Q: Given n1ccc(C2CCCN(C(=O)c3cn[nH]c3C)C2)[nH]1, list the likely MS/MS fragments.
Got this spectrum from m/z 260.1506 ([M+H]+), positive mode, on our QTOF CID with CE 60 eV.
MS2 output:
70.0650[0.10] "C4H8N+" | 81.0447[0.29] "C4H5N2+" | 82.0289[0.13] "C4H4NO+" | 83.0603[0.07] "C4H7N2+" | 109.0398[1.00] "C5H5N2O+" |
123.0920[0.09] "C7H11N2+" | 135.0919[0.05] "C8H11N2+" | 152.1187[0.03] "C8H14N3+"
